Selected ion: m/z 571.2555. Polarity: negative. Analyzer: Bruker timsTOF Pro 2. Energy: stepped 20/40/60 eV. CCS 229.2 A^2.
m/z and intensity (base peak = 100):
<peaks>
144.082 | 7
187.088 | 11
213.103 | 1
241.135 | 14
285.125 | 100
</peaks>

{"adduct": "[2M-H]-", "neutral_mass": "286.1317", "formula": "C16H18N2O3", "rdbe": "9", "smiles": "CCn1cc(C(=O)N2CCC(C(=O)O)C2)c2ccccc21", "name": "1-(1-ethyl-1H-indole-3-carbonyl)pyrrolidine-3-carboxylic acid"}
